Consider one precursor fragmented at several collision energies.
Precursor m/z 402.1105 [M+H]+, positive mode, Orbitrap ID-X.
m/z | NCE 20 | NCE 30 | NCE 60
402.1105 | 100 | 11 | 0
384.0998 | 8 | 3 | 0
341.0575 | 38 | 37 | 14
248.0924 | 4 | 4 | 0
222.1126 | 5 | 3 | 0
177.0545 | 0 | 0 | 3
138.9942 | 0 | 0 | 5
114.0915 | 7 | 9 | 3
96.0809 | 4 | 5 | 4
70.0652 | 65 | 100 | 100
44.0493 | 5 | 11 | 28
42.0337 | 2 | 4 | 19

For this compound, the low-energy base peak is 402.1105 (C21H21ClNO5+) and the high-energy base peak is 70.0652 (C4H8N+).
Give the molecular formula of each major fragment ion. 341.0575 C19H14ClO4+; 70.0652 C4H8N+; 44.0493 C2H6N+; 42.0337 C2H4N+. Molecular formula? C21H20ClNO5. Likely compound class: Flavonoids / Flavones. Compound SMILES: CN1CCC(c2c(O)cc(O)c3c(=O)cc(-c4ccccc4Cl)oc23)C(O)C1. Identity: Flavopiridol.
